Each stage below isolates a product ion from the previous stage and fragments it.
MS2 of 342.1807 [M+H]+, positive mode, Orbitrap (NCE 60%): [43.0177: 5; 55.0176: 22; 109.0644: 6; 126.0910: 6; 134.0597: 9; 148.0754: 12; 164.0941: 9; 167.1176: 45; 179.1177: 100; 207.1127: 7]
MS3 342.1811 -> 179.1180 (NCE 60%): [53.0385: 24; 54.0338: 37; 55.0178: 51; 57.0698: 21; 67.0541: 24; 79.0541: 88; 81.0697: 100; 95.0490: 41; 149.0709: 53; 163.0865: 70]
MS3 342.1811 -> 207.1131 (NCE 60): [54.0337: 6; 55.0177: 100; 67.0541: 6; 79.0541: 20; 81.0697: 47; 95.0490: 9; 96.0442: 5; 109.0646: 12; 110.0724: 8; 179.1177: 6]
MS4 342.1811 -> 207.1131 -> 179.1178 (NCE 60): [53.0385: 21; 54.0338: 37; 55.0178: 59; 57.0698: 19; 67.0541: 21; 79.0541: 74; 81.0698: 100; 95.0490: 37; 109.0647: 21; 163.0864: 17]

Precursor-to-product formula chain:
C19H24N3O3+ -(C9H9NO2)-> C10H15N2O+
C19H24N3O3+ -(C8H9NO)-> C11H15N2O2+ -(CO)-> C10H15N2O+
Candidate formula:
C19H23N3O3
Structure, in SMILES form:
CC(=O)c1cccc(NC(=O)Cn2c(C)nc(C(C)(C)C)cc2=O)c1
